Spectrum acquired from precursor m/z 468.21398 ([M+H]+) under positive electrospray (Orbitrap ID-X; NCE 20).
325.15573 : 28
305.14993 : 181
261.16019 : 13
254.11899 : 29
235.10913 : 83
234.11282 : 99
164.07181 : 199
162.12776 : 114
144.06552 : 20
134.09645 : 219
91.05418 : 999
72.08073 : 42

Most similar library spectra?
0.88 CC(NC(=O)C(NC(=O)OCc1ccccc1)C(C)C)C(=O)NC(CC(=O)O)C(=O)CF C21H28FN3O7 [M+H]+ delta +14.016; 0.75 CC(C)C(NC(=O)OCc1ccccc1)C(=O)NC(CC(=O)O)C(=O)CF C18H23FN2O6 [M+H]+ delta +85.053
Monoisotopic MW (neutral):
467.2068
Formula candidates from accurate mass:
C22H30FN3O7 (-0.2 ppm), C23H29ClF3N5 (+0.7 ppm), C14H34FN5O9S (+1.2 ppm), C18H37F3NO5PS (-3.2 ppm), C15H35F2N5O5S2 (+4.1 ppm); 97 CHNOPSFCl formulas within 5 ppm
Deduce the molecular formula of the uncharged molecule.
C22H30FN3O7
Informative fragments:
91.05418 = benzyl/tropylium, 72.08073 = valine immonium
Assign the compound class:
Peptidomimetics / Hybrid peptides
Which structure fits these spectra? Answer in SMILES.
C(C)(NC(=O)C(NC(=O)OCc1ccccc1)C(C)C)C(=O)NC(CC(=O)OC)C(=O)CF
